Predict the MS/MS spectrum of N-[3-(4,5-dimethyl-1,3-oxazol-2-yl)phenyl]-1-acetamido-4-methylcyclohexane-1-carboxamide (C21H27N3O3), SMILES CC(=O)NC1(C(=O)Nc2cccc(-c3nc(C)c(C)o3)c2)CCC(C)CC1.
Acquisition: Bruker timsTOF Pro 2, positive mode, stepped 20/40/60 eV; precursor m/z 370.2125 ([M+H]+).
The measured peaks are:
92.0500:2[C6H6N+] 95.0860:15[C7H11+] 112.1127:97[C7H14N+] 119.0607:3 120.0455:3[C7H6NO+] 146.0842:3[C9H10N2+] 154.1233:37[C9H16NO+] 182.1179:4[C10H16NO2+]
189.1027:100[C11H13N2O+] 370.2127:2[C21H28N3O3+]
Collision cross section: 201.0
